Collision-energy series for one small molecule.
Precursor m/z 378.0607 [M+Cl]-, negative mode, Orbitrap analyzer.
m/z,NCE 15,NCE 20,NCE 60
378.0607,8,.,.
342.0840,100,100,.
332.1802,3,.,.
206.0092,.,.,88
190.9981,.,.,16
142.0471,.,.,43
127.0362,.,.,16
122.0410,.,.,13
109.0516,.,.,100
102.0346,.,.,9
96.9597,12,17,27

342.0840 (C13H14F2N5O2S-) rules the low-energy spectrum, and 109.0516 (C4H5N4-) rules the high-energy one.
FRAGMENTS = 342.0840 C13H14F2N5O2S-; 206.0092 C7H6F2NO2S-; 190.9981 C7H5F2O2S-; 127.0362 C7H5F2-; 109.0516 C4H5N4-
FORMULA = C13H15F2N5O2S
SMILES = O=S(=O)(c1cccc(C(F)F)c1)N1CCN(c2ncn[nH]2)CC1
